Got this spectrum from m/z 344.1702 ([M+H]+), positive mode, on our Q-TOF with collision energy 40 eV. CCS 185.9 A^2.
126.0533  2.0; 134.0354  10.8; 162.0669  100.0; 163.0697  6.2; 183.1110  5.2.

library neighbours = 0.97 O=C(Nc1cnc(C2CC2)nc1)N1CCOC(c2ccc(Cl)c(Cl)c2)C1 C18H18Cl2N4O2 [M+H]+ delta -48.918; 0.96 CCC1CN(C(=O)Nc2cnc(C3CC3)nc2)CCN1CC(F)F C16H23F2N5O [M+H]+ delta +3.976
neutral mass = 343.1620
formula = C15H20F3N5O
groups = tertiary amine; urea; piperazine; pyrimidine; trifluoromethyl
smiles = CC1CN(C(=O)Nc2cnc(C3CC3)nc2)CCN1CC(F)(F)F
